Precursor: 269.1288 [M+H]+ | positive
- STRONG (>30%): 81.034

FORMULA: C16H16N2O2
PRECURSOR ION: C16H17N2O2+
SMILES: CN(Cc1ccco1)C(=O)CCc1ccc(C#N)cc1
NAME: 3-(4-cyanophenyl)-N-[(furan-2-yl)methyl]-N-methylpropanamide
INSTRUMENT: Bruker timsTOF Pro 2
COLLISION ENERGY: 20 eV
CCS: 165.7
